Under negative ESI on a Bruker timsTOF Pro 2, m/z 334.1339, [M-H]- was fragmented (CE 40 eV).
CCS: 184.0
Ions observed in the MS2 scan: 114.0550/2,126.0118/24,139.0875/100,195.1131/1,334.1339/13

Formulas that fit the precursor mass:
C17H22ClN3O2 (+3.3 ppm), C11H24ClF2N3O4 (-3.5 ppm), C10H24F3N5S2 (-4.0 ppm), C11H23F2NO8 (+6.0 ppm), C11H21N5O7 (-8.7 ppm); 45 CHNOPSFCl formulas within 10 ppm
Anyone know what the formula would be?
C17H22ClN3O2
Peak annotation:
139.0875 C7H11N2O-; 126.0118 C6H5ClN-
SMILES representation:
O=C(Nc1cccc(Cl)c1)C1CCCN(C(=O)N2CCCC2)C1
